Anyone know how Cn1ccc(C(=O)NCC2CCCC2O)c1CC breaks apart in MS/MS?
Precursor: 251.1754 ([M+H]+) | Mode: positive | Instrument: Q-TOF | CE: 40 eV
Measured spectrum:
m_z: 93.058, y: 12 | m_z: 108.082, y: 16 | m_z: 110.098, y: 2 | m_z: 121.053, y: 13 | m_z: 136.077, y: 100
